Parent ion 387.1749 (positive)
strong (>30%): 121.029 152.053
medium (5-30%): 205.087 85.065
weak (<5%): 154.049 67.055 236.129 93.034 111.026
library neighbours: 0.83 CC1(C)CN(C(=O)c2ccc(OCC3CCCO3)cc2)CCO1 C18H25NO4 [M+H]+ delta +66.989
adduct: [M+H]+
candidate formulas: C17H29ClF2O5 (+1.2 ppm), C13H28ClFN6O2S (+2.4 ppm), C21H26N2O3S (+3.1 ppm), C10H23F5N6O4 (-6.4 ppm), C16H31ClO8 (-8.1 ppm); 99 CHNOPSFCl formulas within 10 ppm
formula: C21H26N2O3S
groups: amide, benzene ring, thiazole
smiles: C1CCc2nc(CN(C)C(=O)c3ccc(OCC4CCCO4)cc3)sc2C1
instrument: Bruker timsTOF Pro 2
collision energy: 40 eV
ccs: 205.0
